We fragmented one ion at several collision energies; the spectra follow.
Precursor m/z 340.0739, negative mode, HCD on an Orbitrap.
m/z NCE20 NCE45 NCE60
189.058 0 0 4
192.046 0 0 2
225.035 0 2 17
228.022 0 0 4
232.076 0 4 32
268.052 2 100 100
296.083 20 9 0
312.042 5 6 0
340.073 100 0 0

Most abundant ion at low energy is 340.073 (C19H15ClNO3-); at high energy it is 268.052 (C16H11ClNO-).
Q: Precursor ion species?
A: [M-H]-
Q: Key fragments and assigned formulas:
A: 296.083 C18H15ClNO-; 268.052 C16H11ClNO-; 232.076 C16H10NO-
Q: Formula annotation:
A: C19H16ClNO3
Q: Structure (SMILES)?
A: O=C(O)c1c[nH]c2cc(Cl)c(-c3ccc(C4(O)CCC4)cc3)cc12
